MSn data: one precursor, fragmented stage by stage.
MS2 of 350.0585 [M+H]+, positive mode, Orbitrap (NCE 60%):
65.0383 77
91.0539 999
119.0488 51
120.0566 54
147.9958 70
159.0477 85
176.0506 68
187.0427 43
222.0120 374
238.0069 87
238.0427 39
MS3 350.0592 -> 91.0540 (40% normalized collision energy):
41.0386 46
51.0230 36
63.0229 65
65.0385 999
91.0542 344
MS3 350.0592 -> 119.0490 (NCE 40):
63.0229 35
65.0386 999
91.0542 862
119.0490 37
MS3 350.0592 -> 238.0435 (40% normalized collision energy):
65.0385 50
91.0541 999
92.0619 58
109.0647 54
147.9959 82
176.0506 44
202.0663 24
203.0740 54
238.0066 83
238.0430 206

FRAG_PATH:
C17H14ClFNO4+ -(C10H7ClFNO4)-> C7H7+
C17H14ClFNO4+ -(C9H7ClFNO3)-> C8H7O+
C17H14ClFNO4+ -(C5H4O3)-> C12H10ClFNO+
formula	C17H13ClFNO4
smiles	C#CCOC(=O)C(C)Oc1ccc(Oc2ncc(Cl)cc2F)cc1
name	Clodinafop-Propargyl
